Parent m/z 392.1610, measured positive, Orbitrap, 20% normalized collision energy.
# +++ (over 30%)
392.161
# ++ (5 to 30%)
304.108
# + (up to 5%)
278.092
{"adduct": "[M+H]+", "formula": "C22H21N3O4", "precursor_ion": "C22H22N3O4+", "rdbe": "14", "groups": "aniline nitrogen, benzene ring, pyrimidine, alkyne", "smiles": "C#Cc1cccc(Nc2ncnc3cc4c(cc23)OCCOCCOCCO4)c1", "name": "Icotinib"}
